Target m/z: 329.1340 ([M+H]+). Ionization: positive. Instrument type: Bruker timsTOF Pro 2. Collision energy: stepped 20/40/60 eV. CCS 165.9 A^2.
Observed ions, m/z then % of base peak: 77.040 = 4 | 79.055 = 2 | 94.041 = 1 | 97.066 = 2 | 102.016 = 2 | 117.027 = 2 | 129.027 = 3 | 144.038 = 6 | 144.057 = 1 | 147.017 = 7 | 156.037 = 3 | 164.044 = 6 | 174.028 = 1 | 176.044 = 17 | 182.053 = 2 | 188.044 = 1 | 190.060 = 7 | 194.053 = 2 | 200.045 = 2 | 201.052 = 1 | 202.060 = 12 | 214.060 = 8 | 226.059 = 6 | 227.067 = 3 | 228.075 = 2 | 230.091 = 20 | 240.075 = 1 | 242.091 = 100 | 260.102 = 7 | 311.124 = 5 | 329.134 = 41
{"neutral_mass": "328.1259", "precursor_ion": "C13H16F3N6O+", "fragments": "260.102 C11H13F3N3O+, 242.091 C11H11F3N3+, 230.091 C10H11F3N3+, 214.060 C9H7F3N3+, 202.060 C8H7F3N3+, 190.060 C7H7F3N3+, 176.044 C6H5F3N3+, 147.017 C5H2F3N2+", "formula": "C13H15F3N6O", "rdbe": "8", "groups": "alcohol, aniline nitrogen, piperidine, pyrimidine, trifluoromethyl", "smiles": "C(n1ccnn1)C1(O)CCCN(c2nccc(C(F)(F)F)n2)C1", "name": "3-[(1H-1,2,3-triazol-1-yl)methyl]-1-[4-(trifluoromethyl)pyrimidin-2-yl]piperidin-3-ol"}
